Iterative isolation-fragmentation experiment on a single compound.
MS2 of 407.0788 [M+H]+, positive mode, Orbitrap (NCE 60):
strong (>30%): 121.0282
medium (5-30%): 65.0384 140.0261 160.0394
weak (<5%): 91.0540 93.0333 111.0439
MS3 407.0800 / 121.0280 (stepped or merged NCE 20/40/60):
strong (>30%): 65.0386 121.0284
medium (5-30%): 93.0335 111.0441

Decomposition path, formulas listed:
C22H16ClN2O4+, minus C15H11ClN2O2 gives C7H5O2+
Elemental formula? C22H15ClN2O4. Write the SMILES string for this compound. O=C(Nc1ccc(Cl)cc1CN1C(=O)c2ccccc2C1=O)c1ccccc1O. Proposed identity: CPPHA.
